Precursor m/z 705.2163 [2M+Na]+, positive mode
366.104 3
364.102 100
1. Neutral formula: C16H15N5O4
2. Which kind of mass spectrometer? Bruker timsTOF Pro 2
3. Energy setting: 20 eV
4. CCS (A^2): 250.6
